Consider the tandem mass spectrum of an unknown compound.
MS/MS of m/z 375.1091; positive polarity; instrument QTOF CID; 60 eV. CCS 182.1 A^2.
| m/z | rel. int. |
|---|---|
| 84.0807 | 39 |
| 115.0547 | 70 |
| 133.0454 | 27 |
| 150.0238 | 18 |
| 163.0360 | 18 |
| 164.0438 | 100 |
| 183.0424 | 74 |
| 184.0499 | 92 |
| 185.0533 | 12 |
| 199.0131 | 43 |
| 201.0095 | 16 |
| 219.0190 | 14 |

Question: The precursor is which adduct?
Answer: [M+H]+
Question: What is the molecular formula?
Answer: C17H18ClF3N2O2
Question: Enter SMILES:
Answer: O=C1NCCCCC1NC(=O)C1(c2cc(C(F)(F)F)ccc2Cl)CC1
